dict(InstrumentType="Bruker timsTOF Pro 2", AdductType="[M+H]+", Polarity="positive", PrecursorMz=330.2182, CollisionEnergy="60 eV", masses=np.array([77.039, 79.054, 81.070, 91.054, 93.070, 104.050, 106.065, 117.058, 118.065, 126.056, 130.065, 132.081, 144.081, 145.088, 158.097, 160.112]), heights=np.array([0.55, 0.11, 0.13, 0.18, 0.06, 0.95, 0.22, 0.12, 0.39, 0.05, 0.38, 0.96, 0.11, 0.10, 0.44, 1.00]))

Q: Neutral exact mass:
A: 329.2103
Q: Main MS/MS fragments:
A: 160.112 C11H14N+; 158.097 C11H12N+; 132.081 C9H10N+; 104.050 C7H6N+; 77.039 C6H5+
Q: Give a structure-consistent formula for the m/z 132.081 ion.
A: C9H10N+
Q: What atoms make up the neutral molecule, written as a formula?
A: C19H27N3O2
Q: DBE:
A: 8
Q: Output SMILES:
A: O=C(NC1CCCN(c2ccccc2)C1)N1CCC2(CCOC2)C1
